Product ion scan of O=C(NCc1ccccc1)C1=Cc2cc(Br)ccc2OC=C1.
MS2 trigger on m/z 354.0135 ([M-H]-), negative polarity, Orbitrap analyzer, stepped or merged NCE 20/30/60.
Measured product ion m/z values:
41.9980 84 CNO-
78.9181 999 Br-
158.0598 105 C10H8NO-
170.0598 230 C11H8NO-
194.9436 75 C8H4BrO-
220.9591 248 C10H6BrO-
262.9566 149 C11H6BrNO2-
354.0113 411 C18H13BrNO2-
